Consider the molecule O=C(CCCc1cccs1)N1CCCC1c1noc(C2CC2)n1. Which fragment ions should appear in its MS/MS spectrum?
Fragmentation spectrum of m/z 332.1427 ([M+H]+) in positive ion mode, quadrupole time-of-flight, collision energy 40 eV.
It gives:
**DOMINANT (> 30 %)** 153.038 [C8H9OS+], 97.011 [C5H5S+], 70.066 [C4H8N+]
**INTERMEDIATE (5–30 %)** 135.027 [C8H7S+], 125.043 [C7H9S+], 112.088 [C5H10N3+], 112.077 [C6H10NO+], 111.027 [C6H7S+], 91.055
**MINOR (≤ 5 %)** 180.114 [C9H14N3O+], 155.034, 145.083, 99.006, 95.049 [C6H7O+], 68.050 [C4H6N+]
Collision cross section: 171.8
